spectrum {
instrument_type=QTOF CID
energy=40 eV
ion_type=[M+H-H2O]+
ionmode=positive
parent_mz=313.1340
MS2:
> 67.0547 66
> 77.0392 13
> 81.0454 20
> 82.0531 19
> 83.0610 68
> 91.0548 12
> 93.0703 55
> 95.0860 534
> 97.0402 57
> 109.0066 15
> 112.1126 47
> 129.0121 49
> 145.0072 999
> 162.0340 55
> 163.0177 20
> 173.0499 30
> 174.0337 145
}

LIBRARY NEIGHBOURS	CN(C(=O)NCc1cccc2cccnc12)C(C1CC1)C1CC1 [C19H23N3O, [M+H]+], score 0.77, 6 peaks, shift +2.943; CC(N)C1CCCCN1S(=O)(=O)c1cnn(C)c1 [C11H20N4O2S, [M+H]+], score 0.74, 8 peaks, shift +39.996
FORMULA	C13H22N4O4S
PRECURSOR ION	C13H21N4O3S+
SMILES	Cn1cc(S(=O)(=O)NCC(=O)NCC2(O)CCCCC2)cn1
